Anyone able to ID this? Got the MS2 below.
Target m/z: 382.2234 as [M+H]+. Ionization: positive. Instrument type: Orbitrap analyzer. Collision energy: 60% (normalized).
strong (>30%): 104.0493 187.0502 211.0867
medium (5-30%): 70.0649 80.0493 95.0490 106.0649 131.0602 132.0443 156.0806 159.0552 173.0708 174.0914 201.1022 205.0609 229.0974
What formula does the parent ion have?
C21H28N5O2+
What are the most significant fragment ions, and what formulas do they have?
211.0867 C13H11N2O+; 201.1022 C12H13N2O+; 187.0502 C10H7N2O2+; 159.0552 C9H7N2O+; 104.0493 C7H6N+
Calculated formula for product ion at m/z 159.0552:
C9H7N2O+
Neutral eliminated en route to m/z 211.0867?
C8H17N3O
Formula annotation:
C21H27N5O2
Structural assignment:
CCCOc1cn(-c2ccccc2)nc1C(=O)Nc1cc(C)nn1C(C)(C)C
